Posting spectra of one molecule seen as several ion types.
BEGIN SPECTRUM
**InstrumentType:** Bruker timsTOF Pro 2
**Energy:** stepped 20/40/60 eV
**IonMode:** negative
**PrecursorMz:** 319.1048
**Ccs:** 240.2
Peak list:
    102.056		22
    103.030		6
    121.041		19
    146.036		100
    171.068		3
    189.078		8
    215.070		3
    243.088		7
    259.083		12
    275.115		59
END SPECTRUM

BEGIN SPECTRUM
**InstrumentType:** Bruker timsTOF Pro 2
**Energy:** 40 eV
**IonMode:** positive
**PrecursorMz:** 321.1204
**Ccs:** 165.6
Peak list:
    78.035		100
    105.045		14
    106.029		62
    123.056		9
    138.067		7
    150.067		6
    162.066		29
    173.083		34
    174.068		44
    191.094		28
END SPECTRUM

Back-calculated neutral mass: 320.1121 from 319.1048 as [M-H]-, 320.1131 from 321.1204 as [M+H]+.
1. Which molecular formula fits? C14H16N4O5
2. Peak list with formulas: from the [M+H]+ precursor, 191.094 C9H11N4O+; 174.068 C9H8N3O+; 173.083 C9H9N4+; 162.066 C8H8N3O+; 78.035 C5H4N+
3. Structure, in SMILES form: COC(C)(C(=O)O)C(=O)NCCc1noc(-c2ccccn2)n1
